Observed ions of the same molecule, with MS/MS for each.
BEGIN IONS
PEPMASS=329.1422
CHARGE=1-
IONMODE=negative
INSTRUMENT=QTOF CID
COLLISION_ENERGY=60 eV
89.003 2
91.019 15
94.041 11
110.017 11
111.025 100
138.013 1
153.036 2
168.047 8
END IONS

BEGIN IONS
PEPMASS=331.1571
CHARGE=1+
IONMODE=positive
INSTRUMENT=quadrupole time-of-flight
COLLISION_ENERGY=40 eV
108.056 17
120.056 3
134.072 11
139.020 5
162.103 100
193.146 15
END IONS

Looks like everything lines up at 330.1495 from 329.1422 as [M-H]-, 330.1498 from 331.1571 as [M+H]+ neutral.
Predicted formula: C17H19FN4O2. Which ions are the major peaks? from the [M+H]+ precursor, 139.020 C7H4FO2+, 120.056 C6H6N3+, 108.056 C5H6N3+. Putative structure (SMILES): C1CCN(c2cccnn2)CC1N(C)C(=O)c1cc(F)ccc1O.
